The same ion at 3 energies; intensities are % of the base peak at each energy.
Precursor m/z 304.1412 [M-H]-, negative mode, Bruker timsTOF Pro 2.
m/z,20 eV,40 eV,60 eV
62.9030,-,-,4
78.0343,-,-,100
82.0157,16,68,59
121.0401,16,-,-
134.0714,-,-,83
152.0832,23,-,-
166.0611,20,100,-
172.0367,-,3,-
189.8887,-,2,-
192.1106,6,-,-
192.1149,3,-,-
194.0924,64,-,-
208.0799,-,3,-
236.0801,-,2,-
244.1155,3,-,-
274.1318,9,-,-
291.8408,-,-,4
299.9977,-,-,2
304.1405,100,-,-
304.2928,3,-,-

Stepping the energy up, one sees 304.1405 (C14H18N5O3-) lose its lead to 78.0343 (C5H4N-).
For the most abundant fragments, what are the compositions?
194.0924 C9H12N3O2-; 166.0611 C7H8N3O2-; 152.0832 C7H10N3O-; 134.0714 C7H8N3-; 121.0401 C6H5N2O-; 78.0343 C5H4N-
Elemental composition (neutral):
C14H19N5O3
SMILES:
CCn1cc(C(=O)NC2COCC2Oc2cn[nH]c2)c(C)n1
